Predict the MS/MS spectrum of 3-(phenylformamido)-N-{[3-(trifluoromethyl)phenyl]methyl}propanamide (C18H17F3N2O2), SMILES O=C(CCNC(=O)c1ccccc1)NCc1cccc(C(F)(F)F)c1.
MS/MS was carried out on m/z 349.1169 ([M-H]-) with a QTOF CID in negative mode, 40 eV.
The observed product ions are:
strong (>30%): 216.0648 153.0522 145.0273 120.0453
medium (5-30%): 228.0642 196.0573 176.0537 173.0581 159.0424 154.0467
weak (<5%): 200.0331
